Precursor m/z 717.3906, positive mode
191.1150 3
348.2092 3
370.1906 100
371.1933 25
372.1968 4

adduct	[2M+Na]+
formula	C19H26FN3O2
fragments	370.1906 C19H26FN3NaO2+, 191.1150 C9H16N2NaO+
groups	lactam, urea, benzene ring, piperidine, aryl fluoride
smiles	CC(Cc1ccccc1F)NC(=O)N1CCCC(N2CCCC2=O)C1
instrument	Bruker timsTOF Pro 2
collision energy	stepped 20/40/60 eV
ccs	259.0
